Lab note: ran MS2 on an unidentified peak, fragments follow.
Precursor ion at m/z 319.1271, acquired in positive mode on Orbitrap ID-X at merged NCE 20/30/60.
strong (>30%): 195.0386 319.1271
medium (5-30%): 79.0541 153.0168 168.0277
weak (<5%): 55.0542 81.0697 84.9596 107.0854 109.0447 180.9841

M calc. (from [M+H]+): 319.1271 - 1.0073 = 318.1198 Da
Of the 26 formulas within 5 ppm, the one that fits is C17H19FN2OS (-1.2 ppm, RDBE 9).
Interpreting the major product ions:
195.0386 C9H8FN2S+, loss of C8H12O
109.0447 C7H6F+, loss of C10H14N2OS; fluorobenzyl
79.0541 C6H7+, loss of C11H13FN2OS
55.0542 C4H7+, loss of C13H13FN2OS
Interpreted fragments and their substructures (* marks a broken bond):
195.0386 *Nc1nc(-c2ccc(F)cc2)cs1
79.0541 *c1ccc(*)cc1
55.0542 *CCCC*
Final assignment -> 3-cyclopentyl-N-[4-(4-fluorophenyl)-1,3-thiazol-2-yl]propanamide, C17H19FN2OS, O=C(CCC1CCCC1)Nc1nc(-c2ccc(F)cc2)cs1
